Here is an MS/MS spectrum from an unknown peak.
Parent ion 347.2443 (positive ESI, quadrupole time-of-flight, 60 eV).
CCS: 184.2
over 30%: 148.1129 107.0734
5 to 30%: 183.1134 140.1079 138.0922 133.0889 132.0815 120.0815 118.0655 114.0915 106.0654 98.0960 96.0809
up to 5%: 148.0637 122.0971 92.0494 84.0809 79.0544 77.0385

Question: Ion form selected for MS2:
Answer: [M+H]+
Question: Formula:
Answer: C19H30N4O2
Question: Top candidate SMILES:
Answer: Cc1cccnc1C(NC(=O)NCC1CN2CCCC2CO1)C(C)C
Question: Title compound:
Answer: 3-({hexahydro-1H-pyrrolo[2,1-c][1,4]oxazin-3-yl}methyl)-1-[2-methyl-1-(3-methylpyridin-2-yl)propyl]urea
